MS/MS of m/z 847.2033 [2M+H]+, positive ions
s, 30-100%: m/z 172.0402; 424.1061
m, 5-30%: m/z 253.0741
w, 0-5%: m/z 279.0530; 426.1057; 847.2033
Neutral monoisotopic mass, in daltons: 423.0977. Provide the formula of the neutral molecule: C18H16F3N5O2S. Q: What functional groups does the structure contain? amide, benzene ring, pyridine, trifluoromethyl. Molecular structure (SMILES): O=C(c1c[nH]c(=O)c2ccccc12)N1CCCN(c2nnc(C(F)(F)F)s2)CC1. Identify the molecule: 4-{4-[5-(trifluoromethyl)-1,3,4-thiadiazol-2-yl]-1,4-diazepane-1-carbonyl}-1,2-dihydroisoquinolin-1-one. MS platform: Bruker timsTOF Pro 2. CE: 20/40/60 eV combined. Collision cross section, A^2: 252.2.
